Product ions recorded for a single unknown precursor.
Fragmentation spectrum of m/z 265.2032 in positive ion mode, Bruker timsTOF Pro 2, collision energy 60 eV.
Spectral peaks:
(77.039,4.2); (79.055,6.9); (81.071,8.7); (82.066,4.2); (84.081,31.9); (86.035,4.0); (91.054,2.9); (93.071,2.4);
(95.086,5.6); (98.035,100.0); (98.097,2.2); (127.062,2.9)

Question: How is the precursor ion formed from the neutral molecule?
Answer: [M+H]+
Question: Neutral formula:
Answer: C14H24N4O
Question: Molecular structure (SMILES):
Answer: O=c1nc(CN2CCCC2CCC2CCCC2)[nH][nH]1
